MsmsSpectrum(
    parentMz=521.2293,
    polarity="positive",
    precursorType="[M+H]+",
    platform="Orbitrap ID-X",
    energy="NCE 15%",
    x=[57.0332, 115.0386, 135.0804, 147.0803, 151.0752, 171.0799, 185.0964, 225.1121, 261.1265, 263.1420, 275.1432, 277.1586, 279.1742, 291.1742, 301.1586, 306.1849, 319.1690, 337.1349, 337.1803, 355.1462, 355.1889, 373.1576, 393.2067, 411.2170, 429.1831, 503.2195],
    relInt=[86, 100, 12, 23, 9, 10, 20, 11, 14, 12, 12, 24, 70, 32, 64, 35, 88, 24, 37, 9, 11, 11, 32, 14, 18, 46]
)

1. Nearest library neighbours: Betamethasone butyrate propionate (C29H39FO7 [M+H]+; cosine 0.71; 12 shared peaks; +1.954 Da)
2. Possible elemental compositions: C21H40Cl2F2N4O2S (+0.6 ppm), C28H37ClO7 (-1.5 ppm), C25H37ClN6S2 (+2.0 ppm), C19H30F2N8O7 (+2.8 ppm), C20H35ClFN8O3P (-4.2 ppm); 169 CHNOPSFCl formulas within 5 ppm
3. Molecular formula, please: C28H37ClO7
4. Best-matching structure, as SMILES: CCC(=O)OCC(=O)C1(OC(=O)CC)C(C)CC2C3CCC4=CC(=O)C=CC4(C)C3(Cl)C(O)CC21C
5. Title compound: Beclomethasone dipropionate
